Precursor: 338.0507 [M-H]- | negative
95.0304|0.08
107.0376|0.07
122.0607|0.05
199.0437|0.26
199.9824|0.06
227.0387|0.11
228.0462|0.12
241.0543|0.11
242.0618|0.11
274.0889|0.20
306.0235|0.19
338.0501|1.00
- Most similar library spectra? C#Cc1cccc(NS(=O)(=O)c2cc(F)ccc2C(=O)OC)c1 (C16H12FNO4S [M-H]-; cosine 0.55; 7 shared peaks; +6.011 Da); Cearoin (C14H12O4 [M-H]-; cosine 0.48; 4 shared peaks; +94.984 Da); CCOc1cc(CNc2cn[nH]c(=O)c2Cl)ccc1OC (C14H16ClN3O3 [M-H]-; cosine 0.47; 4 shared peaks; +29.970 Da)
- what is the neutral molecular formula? C15H14FNO5S
- Assigned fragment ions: 306.0235 C14H9FNO4S-; 199.9824 C7H3FNO3S-; 122.0607 C7H8NO-; 107.0376 C6H5NO-; 95.0304 C6H4F-
- What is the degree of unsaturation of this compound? 9
- Can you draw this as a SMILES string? COC(=O)c1ccc(F)cc1S(=O)(=O)Nc1cccc(OC)c1
- MS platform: Bruker timsTOF Pro 2
- Energy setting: 20/40/60 eV combined
- CCS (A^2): 169.5
